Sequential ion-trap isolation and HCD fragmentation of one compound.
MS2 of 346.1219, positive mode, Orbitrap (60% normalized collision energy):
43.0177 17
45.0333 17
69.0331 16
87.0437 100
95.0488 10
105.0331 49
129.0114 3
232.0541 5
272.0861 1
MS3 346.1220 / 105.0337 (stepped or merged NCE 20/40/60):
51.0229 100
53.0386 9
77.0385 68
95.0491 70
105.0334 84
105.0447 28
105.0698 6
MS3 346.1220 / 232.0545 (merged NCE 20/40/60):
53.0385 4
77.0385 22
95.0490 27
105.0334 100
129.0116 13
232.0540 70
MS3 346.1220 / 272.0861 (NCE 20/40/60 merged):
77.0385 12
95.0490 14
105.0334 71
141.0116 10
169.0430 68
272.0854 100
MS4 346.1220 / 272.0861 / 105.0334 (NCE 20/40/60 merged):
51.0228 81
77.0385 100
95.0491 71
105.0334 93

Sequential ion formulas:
C17H20N3O3S+, minus C10H15N3O2S gives C7H5O+
C17H20N3O3S+, minus C6H10O2 gives C11H10N3OS+
C17H20N3O3S+, minus C3H6O2 gives C14H14N3OS+, minus C7H9N3S gives C7H5O+
adduct: [M+H]+
formula: C17H19N3O3S
smiles: CCOC(=O)CCCSc1ccc(NC(=O)c2ccccc2)nn1
